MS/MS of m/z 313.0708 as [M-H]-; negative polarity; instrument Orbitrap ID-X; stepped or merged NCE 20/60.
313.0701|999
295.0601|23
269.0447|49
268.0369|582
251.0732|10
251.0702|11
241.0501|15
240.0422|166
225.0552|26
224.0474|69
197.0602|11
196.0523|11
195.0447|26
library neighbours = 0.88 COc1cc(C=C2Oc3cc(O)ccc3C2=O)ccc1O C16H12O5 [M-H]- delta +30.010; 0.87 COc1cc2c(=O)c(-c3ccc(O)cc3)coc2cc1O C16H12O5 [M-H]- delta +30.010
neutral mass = 314.0790
candidate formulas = C10H17ClF2N4OS (+0.4 ppm), C10H16F6O2S (+1.8 ppm), C17H14O6 (-3.1 ppm), C9H16ClFN4O5 (-4.0 ppm); 35 CHNOPSFCl formulas within 5 ppm
formula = C17H14O6
precursor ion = C17H13O6-
rdbe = 11
smiles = Oc1cc(O)cc2c1C(=O)c1c(O)cc(CC(C)O)cc1C2=O
name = 1,3,8-trihydroxy-6-[(2S)-2-hydroxypropyl]anthracene-9,10-dione
reported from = Penicillium restrictum, Penicillium oxalicum, Echinaster echinophorus, among others
